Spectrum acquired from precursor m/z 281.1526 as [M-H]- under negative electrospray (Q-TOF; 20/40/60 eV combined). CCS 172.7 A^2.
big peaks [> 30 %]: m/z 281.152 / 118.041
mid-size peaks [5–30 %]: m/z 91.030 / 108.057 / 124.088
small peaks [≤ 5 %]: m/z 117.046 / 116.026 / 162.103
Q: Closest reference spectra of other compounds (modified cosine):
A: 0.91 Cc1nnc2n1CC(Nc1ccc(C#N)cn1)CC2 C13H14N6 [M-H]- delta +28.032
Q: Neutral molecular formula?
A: C15H18N6
Q: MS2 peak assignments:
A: 124.088 C6H10N3-; 118.041 C6H4N3-; 117.046 C7H5N2-; 108.057 C5H6N3-; 91.030 C5H3N2-
Q: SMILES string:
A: CC(C)c1nnc2n1CC(Nc1ccc(C#N)cn1)CC2
